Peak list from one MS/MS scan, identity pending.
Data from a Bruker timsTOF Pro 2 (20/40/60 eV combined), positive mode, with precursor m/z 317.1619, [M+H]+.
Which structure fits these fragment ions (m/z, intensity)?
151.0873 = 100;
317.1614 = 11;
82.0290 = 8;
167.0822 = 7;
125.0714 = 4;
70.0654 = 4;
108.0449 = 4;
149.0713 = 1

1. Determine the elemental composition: C16H20N4O3
2. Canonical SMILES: CC(=O)NCc1cc(OC2CCN(Cc3cocn3)C2)ccn1
3. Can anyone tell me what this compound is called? N-{[4-({1-[(1,3-oxazol-4-yl)methyl]pyrrolidin-3-yl}oxy)pyridin-2-yl]methyl}acetamide
